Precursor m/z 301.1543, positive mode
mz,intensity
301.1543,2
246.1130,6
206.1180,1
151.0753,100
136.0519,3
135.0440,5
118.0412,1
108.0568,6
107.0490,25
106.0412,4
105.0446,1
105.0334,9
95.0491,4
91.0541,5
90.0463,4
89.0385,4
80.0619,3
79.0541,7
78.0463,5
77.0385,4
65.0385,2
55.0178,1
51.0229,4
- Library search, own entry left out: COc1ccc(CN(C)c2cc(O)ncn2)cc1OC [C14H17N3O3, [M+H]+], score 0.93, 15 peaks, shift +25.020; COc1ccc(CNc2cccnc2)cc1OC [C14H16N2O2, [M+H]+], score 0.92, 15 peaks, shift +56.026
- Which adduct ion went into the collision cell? [M+H]+
- Write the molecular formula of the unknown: C17H20N2O3
- Deduce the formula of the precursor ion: C17H21N2O3+
- Key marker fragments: 107.0490 = hydroxybenzyl; 91.0541 = benzyl/tropylium; 77.0385 = phenyl
- Common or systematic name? 4-({1-[(3,4-dimethoxyphenyl)methyl]azetidin-3-yl}oxy)pyridine
- Report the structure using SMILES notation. COc1ccc(CN2CC(Oc3ccncc3)C2)cc1OC
- Instrument: Orbitrap ID-X, MSn scans merged into one pseudo-MS2
- Collision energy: stepped or merged NCE 15/20/40/60
